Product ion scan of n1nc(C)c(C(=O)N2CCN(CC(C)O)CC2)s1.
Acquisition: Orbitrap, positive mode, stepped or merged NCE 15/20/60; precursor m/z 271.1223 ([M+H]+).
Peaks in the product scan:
abundant [above 30% of base peak] | 143.118 98.990 84.068
less abundant [5-30%] | 271.123 243.116 140.053 83.060 70.995 56.049
low abundance [below 5%] | 168.048 156.048 127.123 125.107 114.091 99.091 97.076 70.065 59.049 44.979
